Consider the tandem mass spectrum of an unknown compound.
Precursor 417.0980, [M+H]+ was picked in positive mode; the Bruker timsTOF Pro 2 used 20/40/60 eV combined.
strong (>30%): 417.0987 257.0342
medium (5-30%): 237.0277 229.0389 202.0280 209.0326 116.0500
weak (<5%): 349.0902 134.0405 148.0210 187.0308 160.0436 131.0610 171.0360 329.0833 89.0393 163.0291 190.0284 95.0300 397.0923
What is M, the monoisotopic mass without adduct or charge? 416.0896
Fragment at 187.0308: C10H4FN2O+
Composition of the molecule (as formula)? C20H12F4N4O2
Which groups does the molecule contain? amide, benzene ring, pyrazole, trifluoromethyl, aryl fluoride
Annotation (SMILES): O=C(Nc1ccc(-c2cnco2)cc1)c1cnn(-c2ccc(F)cc2)c1C(F)(F)F
What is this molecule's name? 1-(4-fluorophenyl)-N-[4-(1,3-oxazol-5-yl)phenyl]-5-(trifluoromethyl)-1H-pyrazole-4-carboxamide
